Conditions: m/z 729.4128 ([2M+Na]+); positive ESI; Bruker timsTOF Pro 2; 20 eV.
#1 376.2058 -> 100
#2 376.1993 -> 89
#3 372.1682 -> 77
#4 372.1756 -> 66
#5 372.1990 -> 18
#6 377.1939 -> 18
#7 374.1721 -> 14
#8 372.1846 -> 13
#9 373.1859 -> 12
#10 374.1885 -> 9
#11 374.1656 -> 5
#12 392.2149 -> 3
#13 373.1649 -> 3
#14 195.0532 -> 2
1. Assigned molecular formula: C21H27N3O2
2. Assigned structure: c1(C(NC(=O)N2CCOCC2c2ccccc2)C(C)C)ncccc1C
